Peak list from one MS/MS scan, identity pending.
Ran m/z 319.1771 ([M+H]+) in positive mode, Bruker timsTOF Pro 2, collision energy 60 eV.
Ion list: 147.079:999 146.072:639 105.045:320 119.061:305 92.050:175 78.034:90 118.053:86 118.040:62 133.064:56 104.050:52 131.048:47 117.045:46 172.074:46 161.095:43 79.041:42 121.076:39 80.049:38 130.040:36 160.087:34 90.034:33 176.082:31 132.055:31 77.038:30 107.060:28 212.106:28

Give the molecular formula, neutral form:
C16H22N4O3
Give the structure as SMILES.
COCC1CC(OC)CN1C(=O)c1cc(C)nc2c1cnn2C
